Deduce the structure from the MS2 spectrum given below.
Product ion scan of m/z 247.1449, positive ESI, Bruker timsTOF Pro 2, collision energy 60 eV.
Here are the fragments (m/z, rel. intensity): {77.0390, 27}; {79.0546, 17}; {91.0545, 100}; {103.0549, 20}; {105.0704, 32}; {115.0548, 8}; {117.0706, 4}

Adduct [M+H]+ -> M = 247.1449 - 1.0073 = 246.1376 Da
Within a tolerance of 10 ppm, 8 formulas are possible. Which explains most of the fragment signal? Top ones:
C7H18N8S +0.4 ppm, 69%
C14H18N2O2 +3.2 ppm, 100%
C12H23O3P -3.5 ppm, 8%
C7H15FN8O +9.5 ppm, 100%
Coverage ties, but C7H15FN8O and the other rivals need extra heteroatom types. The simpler C14H18N2O2 is right (+3.2 ppm; RDBE 7).
Interpreting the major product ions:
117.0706 C9H9+, loss of C5H10N2O2
115.0548 C9H7+, loss of C5H12N2O2
105.0704 C8H9+, loss of C6H10N2O2
103.0549 C8H7+, loss of C6H12N2O2
91.0545 C7H7+, loss of C7H12N2O2; benzyl/tropylium
79.0546 C6H7+, loss of C8H12N2O2
77.0390 C6H5+, loss of C8H14N2O2; phenyl
Compound: Cc1cc(CNC(CCO)c2ccccc2)no1; Formula: C14H18N2O2
